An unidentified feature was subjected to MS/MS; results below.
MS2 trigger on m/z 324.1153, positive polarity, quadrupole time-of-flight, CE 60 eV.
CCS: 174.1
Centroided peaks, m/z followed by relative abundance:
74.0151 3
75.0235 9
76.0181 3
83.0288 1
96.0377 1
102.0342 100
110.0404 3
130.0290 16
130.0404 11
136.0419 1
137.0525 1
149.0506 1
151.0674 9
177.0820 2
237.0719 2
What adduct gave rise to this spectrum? [M+H]+. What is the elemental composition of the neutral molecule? C18H14FN3O2. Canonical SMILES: CN1C(=O)CCN(C(=O)c2cccc(C#N)c2)c2ccc(F)cc21.
